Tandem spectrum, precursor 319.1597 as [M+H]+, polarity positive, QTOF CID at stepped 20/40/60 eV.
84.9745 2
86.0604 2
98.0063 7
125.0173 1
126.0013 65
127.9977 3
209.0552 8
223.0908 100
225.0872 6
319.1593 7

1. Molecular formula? C16H22N4OS
2. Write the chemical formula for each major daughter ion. 126.0013 C5H4NOS+, 98.0063 C4H4NS+
3. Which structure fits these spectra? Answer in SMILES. Cc1cc(C)n(CC2CCCCN2C(=O)c2csc(C)n2)n1
